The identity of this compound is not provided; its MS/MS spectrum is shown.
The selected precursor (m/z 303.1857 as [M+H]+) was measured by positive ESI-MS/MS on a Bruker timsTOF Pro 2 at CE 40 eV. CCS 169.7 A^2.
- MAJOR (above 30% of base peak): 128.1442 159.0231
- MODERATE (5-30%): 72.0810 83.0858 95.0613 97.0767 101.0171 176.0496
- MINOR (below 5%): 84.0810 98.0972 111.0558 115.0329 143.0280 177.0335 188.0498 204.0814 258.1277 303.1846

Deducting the [M+H]+ adduct from the precursor gives 303.1857 - 1.0073 = 302.1784 Da.
Accurate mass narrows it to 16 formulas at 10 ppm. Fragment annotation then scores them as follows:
C21H22N2 +0.4 ppm, 95%
C11H20F2N8 +1.7 ppm, 95%
C13H26N4O2S +2.6 ppm, 99%
The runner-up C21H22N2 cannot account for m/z 101.0171, which C13H26N4O2S explains as C3H5N2S+.
Taking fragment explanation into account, C13H26N4O2S ranks highest (+2.6 ppm; RDBE 3).
Which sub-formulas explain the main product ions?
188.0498 C6H10N3O2S+, loss of C7H17N
128.1442 C8H18N+, loss of C5H9N3O2S
101.0171 C3H5N2S+, loss of C10H22N2O2
97.0767 C5H9N2+, loss of C8H18N2O2S
95.0613 C5H7N2+, loss of C8H20N2O2S
83.0858 C6H11+, loss of C7H16N4O2S
72.0810 C4H10N+, loss of C9H17N3O2S
Fragment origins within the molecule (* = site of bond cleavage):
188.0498 *C(*)NS(=O)(=O)c1cn(C)c(C)n1
128.1442 *C(CC(C)C)CN(C)C
97.0767 *c1cn(C)c(C)n1
95.0613 *c1cn(C)c(C)n1
Identified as Cc1nc(S(=O)(=O)NC(CC(C)C)CN(C)C)cn1C (molecular formula C13H26N4O2S).
